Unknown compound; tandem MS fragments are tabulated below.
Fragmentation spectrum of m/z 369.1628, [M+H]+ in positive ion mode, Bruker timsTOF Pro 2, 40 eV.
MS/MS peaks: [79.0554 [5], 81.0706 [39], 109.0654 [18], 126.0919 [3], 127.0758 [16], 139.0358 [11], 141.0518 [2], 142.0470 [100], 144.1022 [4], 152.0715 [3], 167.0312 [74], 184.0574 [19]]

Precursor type [M+H]+; M(neutral) = 369.1628 - 1.0073 = 368.1555 Da.
82 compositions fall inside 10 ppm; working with C18H22F2N2O4 (+2.1 ppm; RDBE 8).
Fragment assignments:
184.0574 C9H8F2NO+, loss of C9H15NO3
167.0312 C9H5F2O+, loss of C9H18N2O3
142.0470 C7H6F2N+, loss of C11H17NO4
127.0758 C7H11O2+, loss of C11H12F2N2O2
81.0706 C6H9+, loss of C12H14F2N2O4
Portions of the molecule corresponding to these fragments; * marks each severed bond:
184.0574 *C(NC(C)=O)c1ccc(F)cc1F
167.0312 *C(=O)CC(*)c1ccc(F)cc1F
142.0470 *NC(*)c1ccc(F)cc1F
127.0758 *C1CCC(C(=O)O)CC1
Verdict: CC(=O)NC(CC(=O)NC1CCC(C(=O)O)CC1)c1ccc(F)cc1F (formula C18H22F2N2O4).
